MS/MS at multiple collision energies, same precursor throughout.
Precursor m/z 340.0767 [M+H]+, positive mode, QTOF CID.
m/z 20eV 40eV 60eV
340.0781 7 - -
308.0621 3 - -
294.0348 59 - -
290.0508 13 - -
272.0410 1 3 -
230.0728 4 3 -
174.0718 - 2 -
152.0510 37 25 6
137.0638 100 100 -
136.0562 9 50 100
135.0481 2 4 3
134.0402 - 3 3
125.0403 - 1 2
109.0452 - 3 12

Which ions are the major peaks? 294.0348 C12H9FN3O3S+, 136.0562 C8H7FN+, 109.0452 C7H6F+. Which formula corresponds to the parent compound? C14H14FN3O4S. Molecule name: ethyl 5-[(4-fluoro-2,3-dihydro-1H-indol-1-yl)sulfonyl]-1H-pyrazole-4-carboxylate. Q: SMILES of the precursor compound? CCOC(=O)c1cn[nH]c1S(=O)(=O)N1CCc2c(F)cccc21.
